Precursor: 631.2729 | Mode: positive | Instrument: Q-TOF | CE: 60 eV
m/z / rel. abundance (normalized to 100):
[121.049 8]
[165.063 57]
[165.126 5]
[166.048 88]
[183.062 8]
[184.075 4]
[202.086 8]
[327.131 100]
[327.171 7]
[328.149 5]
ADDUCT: [2M+Na]+
FORMULA: C16H20N2O4
SMILES: CC(C(=O)O)C(NC(=O)CN1CCCC1=O)c1ccccc1
